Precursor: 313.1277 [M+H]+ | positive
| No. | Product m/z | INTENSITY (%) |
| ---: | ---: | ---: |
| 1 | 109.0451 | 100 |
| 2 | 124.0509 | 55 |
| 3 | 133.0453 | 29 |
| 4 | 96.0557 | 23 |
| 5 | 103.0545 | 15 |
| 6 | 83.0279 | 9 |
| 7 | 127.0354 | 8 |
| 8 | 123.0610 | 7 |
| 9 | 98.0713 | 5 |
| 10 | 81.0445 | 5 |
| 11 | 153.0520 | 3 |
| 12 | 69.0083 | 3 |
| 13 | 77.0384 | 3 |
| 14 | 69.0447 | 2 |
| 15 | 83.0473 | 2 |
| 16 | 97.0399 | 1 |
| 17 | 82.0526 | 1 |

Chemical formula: C14H15F3N4O
Substructure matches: urea, benzene ring, pyrazole, trifluoromethyl
Canonical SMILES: Cn1ccc(NC(=O)NC(C)(c2ccccc2)C(F)(F)F)n1
Which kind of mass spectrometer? Bruker timsTOF Pro 2
Collision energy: 60 eV
Collision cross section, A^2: 163.6
